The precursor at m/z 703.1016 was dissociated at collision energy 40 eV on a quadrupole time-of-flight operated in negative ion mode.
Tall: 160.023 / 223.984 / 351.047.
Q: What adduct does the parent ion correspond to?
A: [2M-H]-
Q: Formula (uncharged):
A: C15H16N2O4S2
Q: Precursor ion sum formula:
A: C30H31N4O8S4-
Q: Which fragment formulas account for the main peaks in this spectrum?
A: 223.984 C9H6NO2S2-; 160.023 C9H6NS-
Q: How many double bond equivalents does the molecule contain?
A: 9
Q: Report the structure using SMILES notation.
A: O=C(O)C1CCCCN1S(=O)(=O)c1csc(-c2ccccc2)n1
